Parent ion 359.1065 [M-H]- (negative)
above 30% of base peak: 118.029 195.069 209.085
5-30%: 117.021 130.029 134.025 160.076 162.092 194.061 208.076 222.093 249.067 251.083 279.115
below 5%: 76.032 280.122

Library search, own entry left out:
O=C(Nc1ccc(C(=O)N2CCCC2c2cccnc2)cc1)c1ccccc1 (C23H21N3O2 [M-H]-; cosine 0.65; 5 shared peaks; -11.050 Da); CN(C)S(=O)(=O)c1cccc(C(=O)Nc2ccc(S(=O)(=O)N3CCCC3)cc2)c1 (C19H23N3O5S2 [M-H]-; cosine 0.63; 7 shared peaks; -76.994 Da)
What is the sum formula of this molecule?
C18H20N2O4S
What's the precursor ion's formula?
C18H19N2O4S-
Proposed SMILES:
CCN(C)C(=O)c1cccc(C(=O)Nc2ccc(S(C)(=O)=O)cc2)c1
Instrument:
Bruker timsTOF Pro 2
CE:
60 eV
Collision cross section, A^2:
194.5
